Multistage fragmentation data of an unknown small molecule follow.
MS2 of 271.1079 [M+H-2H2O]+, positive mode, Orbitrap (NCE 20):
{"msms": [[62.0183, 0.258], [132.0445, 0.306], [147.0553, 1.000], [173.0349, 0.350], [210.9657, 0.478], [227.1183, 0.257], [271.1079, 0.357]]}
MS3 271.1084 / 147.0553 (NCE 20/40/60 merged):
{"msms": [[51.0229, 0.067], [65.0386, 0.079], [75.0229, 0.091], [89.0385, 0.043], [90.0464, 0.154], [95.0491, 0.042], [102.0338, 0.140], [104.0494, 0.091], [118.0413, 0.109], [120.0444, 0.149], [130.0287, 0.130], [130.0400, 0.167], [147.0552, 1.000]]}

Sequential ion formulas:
C15H15N2O3+, minus C7H8O2 gives C8H7N2O+
- Elemental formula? C15H18N2O5
- Identify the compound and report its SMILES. O=C(O)CCCCCC(=O)NN=Cc1ccccc1C(=O)O
- Known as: IDE1
